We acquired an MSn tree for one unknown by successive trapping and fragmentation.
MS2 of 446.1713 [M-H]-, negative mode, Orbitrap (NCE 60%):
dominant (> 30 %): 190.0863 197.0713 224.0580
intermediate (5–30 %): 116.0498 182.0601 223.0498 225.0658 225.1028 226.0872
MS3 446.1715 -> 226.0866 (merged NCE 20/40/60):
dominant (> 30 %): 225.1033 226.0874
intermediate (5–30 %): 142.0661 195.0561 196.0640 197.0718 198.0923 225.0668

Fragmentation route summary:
C25H24N3O5- -(C11H12N2O3)-> C14H12NO2-
1. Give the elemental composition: C25H25N3O5
2. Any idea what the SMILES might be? c1cc(OC)c(OC)cc1CNC(=O)Nc1ccc2c(c1)C(=O)N(CC)c1ccccc1O2
